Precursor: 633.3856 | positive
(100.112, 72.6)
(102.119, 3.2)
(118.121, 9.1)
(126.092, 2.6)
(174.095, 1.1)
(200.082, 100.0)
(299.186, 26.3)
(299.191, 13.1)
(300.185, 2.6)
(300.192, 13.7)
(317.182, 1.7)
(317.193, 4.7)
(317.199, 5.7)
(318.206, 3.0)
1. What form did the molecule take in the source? [2M+H]+
2. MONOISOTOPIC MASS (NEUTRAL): 316.1899
3. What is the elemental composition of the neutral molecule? C17H24N4O2
4. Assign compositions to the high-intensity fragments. 317.199 C17H25N4O2+, 299.186 C17H23N4O+, 200.082 C11H10N3O+, 118.121 C6H16NO+, 100.112 C6H14N+
5. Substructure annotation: alcohol, urea, benzene ring, imidazole
6. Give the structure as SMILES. CCN(CC(C)(C)O)C(=O)NCc1cccc(-n2ccnc2)c1
7. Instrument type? Bruker timsTOF Pro 2
8. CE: 60 eV
9. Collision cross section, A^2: 236.0
